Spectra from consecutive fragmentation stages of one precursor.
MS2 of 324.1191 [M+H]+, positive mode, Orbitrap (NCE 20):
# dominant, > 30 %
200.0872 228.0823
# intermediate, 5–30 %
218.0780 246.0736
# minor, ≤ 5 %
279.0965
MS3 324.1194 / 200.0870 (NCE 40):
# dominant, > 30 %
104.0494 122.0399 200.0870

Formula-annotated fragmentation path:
C20H16F2NO+, minus C7H5FO gives C13H11FN+
{"formula": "C20H15F2NO", "name": "Senicapoc", "smiles": "NC(=O)C(c1ccccc1)(c1ccc(F)cc1)c1ccc(F)cc1"}
